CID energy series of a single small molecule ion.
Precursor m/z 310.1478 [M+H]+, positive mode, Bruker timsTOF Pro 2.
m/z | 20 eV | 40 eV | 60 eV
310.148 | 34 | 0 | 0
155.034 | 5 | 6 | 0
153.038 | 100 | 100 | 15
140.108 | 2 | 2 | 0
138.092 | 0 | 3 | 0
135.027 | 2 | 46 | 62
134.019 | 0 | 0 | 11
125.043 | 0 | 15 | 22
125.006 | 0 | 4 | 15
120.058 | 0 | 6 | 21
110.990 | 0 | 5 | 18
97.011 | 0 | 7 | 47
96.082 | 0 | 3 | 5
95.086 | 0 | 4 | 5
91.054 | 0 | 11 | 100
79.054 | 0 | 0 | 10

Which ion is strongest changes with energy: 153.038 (C8H9OS+) at the low end, 91.054 (C7H7+) at the high end.
What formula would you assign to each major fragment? 153.038 C8H9OS+; 135.027 C8H7S+; 134.019 C8H6S+; 125.043 C7H9S+; 120.058 C8H8O+; 110.990 C5H3OS+; 91.054 C7H7+. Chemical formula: C16H23NO3S. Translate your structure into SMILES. CC(C)c1ccsc1C(=O)N1CCCC(CCC(=O)O)C1.
